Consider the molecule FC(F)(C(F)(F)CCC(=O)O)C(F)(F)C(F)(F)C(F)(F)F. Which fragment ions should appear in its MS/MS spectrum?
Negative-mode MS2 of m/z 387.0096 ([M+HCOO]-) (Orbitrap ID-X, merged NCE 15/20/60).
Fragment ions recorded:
216.9884 = 100 | 236.9946 = 84 "C7HF8-" | 341.0031 = 40 "C8H4F11O2-" | 62.9882 = 27 | 257.0008 = 15 "C7H2F9-"
